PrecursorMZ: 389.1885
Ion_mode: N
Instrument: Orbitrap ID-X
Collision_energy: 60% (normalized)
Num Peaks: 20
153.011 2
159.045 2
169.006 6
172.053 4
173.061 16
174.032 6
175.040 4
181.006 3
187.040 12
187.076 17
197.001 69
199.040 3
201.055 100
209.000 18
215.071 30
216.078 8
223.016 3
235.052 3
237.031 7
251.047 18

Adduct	[M-H]-
Formula	C23H31ClO3
Class	Sesquiterpenoids
Groups	aldehyde; phenol; benzene ring; aryl chloride; prenyl
Name	Ilicicolin A
Smiles	CC(C)=CCCC(C)=CCCC(C)=CCc1c(O)c(Cl)c(C)c(C=O)c1O
